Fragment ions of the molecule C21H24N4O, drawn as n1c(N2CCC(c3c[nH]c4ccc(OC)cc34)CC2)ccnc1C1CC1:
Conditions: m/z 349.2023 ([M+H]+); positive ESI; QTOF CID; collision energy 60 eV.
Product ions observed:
high, over 30% at m/z 146.0628; 160.0848; 174.1026 [C10H12N3+]; 148.0875 [C8H10N3+]; 172.0769 [C11H10NO+]; 119.0610 [C7H7N2+].
mid, 5 to 30% at m/z 147.0924 [C9H11N2+]; 162.1035 [C9H12N3+]; 134.0743; 133.0765 [C8H9N2+]; 184.0774 [C12H10NO+]; 159.0801 [C11H11O+]; 198.0909 [C13H12NO+]; 200.1182 [C12H14N3+]; 156.0816 [C11H10N+]; 170.0609 [C11H8NO+]; 154.0663 [C11H8N+]; 202.1346 [C12H16N3+]; 143.0728 [C10H9N+].
